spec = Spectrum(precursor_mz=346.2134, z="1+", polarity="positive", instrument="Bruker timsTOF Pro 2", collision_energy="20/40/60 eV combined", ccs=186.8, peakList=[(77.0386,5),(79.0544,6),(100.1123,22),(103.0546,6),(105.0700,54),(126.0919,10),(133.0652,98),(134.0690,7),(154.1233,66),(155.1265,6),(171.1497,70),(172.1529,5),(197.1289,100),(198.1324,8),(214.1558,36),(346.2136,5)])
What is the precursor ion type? [M+H]+. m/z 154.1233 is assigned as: C9H16NO+. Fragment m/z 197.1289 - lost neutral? C9H11NO. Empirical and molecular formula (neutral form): C19H27N3O3. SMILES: O=C(NCCC(=O)N1CCCCCC1)NC1CCOc2ccccc21.
